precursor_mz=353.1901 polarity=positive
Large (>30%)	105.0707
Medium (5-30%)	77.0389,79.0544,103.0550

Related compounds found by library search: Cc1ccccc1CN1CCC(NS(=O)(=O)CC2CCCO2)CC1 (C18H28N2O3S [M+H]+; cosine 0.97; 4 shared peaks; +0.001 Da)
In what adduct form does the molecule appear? [M+H]+
Q: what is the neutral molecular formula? C18H28N2O3S
Annotate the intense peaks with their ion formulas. 105.0707 C8H9+; 103.0550 C8H7+; 79.0544 C6H7+; 77.0389 C6H5+
Propose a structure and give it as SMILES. c1ccc(C)c(CS(=O)(=O)NC2CCN(C(=O)CC(C)C)CC2)c1
Instrument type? Bruker timsTOF Pro 2
Energy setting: 60 eV
CCS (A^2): 183.9
